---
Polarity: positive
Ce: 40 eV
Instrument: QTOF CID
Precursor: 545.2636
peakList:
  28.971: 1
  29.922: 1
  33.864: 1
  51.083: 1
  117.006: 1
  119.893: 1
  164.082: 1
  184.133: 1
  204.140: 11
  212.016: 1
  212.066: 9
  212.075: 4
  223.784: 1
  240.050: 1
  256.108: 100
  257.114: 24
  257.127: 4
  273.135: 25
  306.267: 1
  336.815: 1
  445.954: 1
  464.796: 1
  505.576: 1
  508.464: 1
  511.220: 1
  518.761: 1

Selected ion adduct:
[2M+H]+
What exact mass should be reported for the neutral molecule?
272.1273
Assign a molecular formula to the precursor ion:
C28H33N8O4+
Assigned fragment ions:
273.135 C14H17N4O2+; 256.108 C14H14N3O2+
Ion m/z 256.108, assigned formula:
C14H14N3O2+
Which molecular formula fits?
C14H16N4O2
Sum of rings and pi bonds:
9
Functional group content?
amide, benzene ring, pyrazole
Annotated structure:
CCc1[nH]ncc1NC(=O)c1cccc(C(N)=O)c1C
